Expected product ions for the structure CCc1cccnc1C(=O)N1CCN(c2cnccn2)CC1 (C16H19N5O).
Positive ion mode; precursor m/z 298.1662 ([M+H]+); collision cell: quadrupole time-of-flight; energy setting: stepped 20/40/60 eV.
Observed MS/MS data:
strong (>30%): 298.167 [C16H20N5O+] 106.066 [C7H8N+]
medium (5-30%): 177.103 [C10H13N2O+] 134.061 [C8H8NO+] 78.035 [C5H4N+] 77.039 [C6H5+]
weak (<5%): 122.072 [C6H8N3+] 79.055
